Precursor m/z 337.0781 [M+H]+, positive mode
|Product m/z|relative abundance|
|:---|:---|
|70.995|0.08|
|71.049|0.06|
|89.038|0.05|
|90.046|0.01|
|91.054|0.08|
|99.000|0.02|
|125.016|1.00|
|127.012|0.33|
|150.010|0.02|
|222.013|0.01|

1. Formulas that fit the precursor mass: C10H21FO7S2 (-1.3 ppm), C14H16N4O2S2 (-1.9 ppm), C16H17ClN2O2S (+2.7 ppm), C14H16F3O4P (-8.9 ppm), C16H14ClFN2O3 (+9.3 ppm); 111 CHNOPSFCl formulas within 10 ppm
2. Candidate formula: C16H17ClN2O2S
3. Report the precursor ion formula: C16H18ClN2O2S+
4. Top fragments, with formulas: 125.016 C7H6Cl+, 91.054 C7H7+, 71.049 C4H7O+
5. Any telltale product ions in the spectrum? 125.016 = chlorobenzyl; 91.054 = benzyl/tropylium
6. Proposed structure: O=C(NCc1csc(Cc2ccc(Cl)cc2)n1)C1CCCO1
7. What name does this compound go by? (2R)-N-({2-[(4-chlorophenyl)methyl]-1,3-thiazol-4-yl}methyl)oxolane-2-carboxamide
8. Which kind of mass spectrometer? Bruker timsTOF Pro 2
9. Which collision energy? 60 eV
10. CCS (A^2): 175.5
